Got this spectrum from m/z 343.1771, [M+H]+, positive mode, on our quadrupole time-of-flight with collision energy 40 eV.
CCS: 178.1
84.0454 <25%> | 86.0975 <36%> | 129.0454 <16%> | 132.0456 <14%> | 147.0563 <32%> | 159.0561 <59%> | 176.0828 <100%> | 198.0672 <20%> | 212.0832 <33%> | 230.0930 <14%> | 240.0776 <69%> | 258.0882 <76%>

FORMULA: C18H22N4O3
SMILES: CC(C)CN1CC(C(=O)NCc2nc3ccccc3c(=O)[nH]2)CC1=O
NAME: 1-(2-methylpropyl)-5-oxo-N-[(4-oxo-3,4-dihydroquinazolin-2-yl)methyl]pyrrolidine-3-carboxamide
